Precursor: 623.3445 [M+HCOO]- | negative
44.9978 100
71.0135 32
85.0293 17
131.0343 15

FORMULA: C32H50O9
PRECURSOR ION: C33H51O11-
FRAGMENTS: 131.0343 C5H7O4-, 85.0293 C4H5O2-, 71.0135 C3H3O2-, 44.9978 CHO2-
CLASS: Lipids and lipid-like molecules > Steroids and steroid derivatives > Steroidal glycosides
SMILES: C12CC=C3CC(O)CC(OC4OCC(O)C(O)C4O)C3(C)C1CCC1(C)C2CC2OC3(CCC(C)CO3)C(C)C21O
INSTRUMENT: Orbitrap ID-X
COLLISION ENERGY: NCE 30
